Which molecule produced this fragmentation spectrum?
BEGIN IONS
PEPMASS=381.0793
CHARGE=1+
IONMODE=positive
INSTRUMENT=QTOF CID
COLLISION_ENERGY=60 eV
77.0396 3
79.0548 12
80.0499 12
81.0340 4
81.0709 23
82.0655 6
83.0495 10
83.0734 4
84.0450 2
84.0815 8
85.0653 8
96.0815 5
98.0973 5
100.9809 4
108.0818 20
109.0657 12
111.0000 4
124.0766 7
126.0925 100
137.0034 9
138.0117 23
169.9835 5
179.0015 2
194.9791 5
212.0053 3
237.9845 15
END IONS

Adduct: [M+H]+
Neutral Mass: 380.0710
Fragments: 126.0925 C7H12NO+; 108.0818 C7H10N+; 81.0709 C6H9+
Formula: C16H17ClN4O3S
Smiles: O=C(O)CC1CCCN(C(=O)Nc2nnc(-c3cccc(Cl)c3)s2)C1
Name: 2-(1-{[5-(3-chlorophenyl)-1,3,4-thiadiazol-2-yl]carbamoyl}piperidin-3-yl)acetic acid
